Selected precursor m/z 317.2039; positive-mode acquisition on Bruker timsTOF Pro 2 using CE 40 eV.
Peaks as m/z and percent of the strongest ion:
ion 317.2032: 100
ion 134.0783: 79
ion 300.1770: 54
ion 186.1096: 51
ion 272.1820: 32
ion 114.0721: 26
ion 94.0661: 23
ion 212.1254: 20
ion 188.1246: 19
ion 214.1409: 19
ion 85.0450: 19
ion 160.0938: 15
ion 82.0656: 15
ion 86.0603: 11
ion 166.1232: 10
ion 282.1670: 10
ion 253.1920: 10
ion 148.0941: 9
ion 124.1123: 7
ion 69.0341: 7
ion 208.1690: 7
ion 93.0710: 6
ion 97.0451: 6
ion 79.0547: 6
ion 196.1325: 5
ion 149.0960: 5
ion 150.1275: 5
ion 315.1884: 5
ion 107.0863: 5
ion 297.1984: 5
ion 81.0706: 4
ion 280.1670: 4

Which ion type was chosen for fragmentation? [M+H]+
Identify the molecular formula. C16H26F2N2O2
Enter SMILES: NC(=O)C1CCOC1CC1CCN(CC2CC(F)(F)C2)CC1
